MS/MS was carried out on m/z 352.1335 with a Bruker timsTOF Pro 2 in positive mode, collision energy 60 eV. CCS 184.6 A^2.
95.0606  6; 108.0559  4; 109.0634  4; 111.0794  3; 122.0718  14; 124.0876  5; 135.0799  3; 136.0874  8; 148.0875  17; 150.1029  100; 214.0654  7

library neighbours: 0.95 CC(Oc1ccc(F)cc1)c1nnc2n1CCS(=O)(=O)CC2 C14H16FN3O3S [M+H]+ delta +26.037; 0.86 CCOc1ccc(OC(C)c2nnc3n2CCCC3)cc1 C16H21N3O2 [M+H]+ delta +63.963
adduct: [M+H]+
candidate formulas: C16H21N3O4S (+2.7 ppm), C10H23F2N3O6S (-3.8 ppm), C14H23FNO6P (+4.3 ppm), C8H17F4N7O4 (-4.5 ppm), C14H24ClFN3O2P (-4.7 ppm); 75 CHNOPSFCl formulas within 10 ppm
formula: C16H21N3O4S
name: 3-[1-(4-ethoxyphenoxy)ethyl]-5H,6H,8H,9H-7lambda6-[1,2,4]triazolo[4,3-d][1,4]thiazepine-7,7-dione
smiles: O(CC)c1ccc(OC(C)c2nnc3n2CCS(=O)(=O)CC3)cc1
